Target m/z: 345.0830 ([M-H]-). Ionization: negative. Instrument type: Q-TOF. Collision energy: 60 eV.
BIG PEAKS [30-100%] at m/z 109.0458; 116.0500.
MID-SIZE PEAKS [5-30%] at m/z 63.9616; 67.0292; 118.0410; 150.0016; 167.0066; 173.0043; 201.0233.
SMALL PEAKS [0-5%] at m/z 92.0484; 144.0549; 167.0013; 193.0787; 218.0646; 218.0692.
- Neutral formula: C16H15FN4O2S
- What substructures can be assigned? sulfonamide, benzene ring, pyridine, pyrazole, aryl fluoride
- Molecule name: 1-(2-fluorophenyl)-N-{[6-(1H-pyrazol-1-yl)pyridin-3-yl]methyl}methanesulfonamide
- Structure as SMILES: O=S(=O)(Cc1ccccc1F)NCc1ccc(-n2cccn2)nc1
